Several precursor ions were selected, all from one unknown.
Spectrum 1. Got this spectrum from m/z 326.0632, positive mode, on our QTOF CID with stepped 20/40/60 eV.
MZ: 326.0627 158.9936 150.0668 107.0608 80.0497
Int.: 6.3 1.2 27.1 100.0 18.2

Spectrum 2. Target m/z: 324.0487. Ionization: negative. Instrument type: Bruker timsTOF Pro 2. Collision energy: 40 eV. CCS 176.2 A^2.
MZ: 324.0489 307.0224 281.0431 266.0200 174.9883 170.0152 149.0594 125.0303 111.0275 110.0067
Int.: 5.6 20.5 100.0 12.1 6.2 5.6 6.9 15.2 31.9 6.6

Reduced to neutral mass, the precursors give 325.0559 from 326.0632 as [M+H]+, 325.0560 from 324.0487 as [M-H]-.
Q: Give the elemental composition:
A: C13H15N3O3S2
Q: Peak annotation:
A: from the [M-H]- precursor, 307.0224 C13H11N2O3S2-, 281.0431 C12H13N2O2S2-, 266.0200 C11H10N2O2S2-, 111.0275 C6H7S-, 110.0067 C5H4NS-
Q: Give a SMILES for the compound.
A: c1(NC(N)=O)ccc(NS(=O)(=O)c2ccc(CC)s2)cc1
